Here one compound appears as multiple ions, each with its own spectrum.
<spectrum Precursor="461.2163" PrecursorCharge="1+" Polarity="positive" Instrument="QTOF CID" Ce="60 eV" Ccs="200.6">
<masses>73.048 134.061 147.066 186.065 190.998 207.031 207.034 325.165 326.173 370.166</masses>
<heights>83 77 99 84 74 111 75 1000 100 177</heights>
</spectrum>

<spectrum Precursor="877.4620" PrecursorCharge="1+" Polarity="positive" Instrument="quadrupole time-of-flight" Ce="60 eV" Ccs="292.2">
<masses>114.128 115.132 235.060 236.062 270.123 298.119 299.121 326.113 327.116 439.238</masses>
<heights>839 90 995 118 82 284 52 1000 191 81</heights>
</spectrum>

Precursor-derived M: 438.2271 from 461.2163 as [M+Na]+; 438.2274 from 877.4620 as [2M+H]+.
Top-ranked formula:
C24H30N4O4
Which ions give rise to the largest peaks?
from the [M+Na]+ precursor, 325.165 C16H22N4NaO2+, 186.065 C8H9N3NaO+, 134.061 C8H8NO+
Write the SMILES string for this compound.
CC1CCCC(C)N1C(=O)Cn1nc2c(cc1=O)CN(C(=O)OCc1ccccc1)CC2
